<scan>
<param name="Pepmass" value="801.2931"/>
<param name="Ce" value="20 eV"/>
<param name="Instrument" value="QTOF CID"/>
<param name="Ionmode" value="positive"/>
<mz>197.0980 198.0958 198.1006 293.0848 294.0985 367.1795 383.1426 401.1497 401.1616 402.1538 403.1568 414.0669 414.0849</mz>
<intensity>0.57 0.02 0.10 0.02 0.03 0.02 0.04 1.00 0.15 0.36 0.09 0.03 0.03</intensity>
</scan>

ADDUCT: [2M+H]+
FORMULA: C24H20N2O4
PRECURSOR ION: C48H41N4O8+
NAME: N-[(2-methoxyphenyl)(phenyl)methyl]-2-methyl-1,3-dioxo-2,3-dihydro-1H-isoindole-5-carboxamide
SMILES: COc1ccccc1C(NC(=O)c1ccc2c(c1)C(=O)N(C)C2=O)c1ccccc1
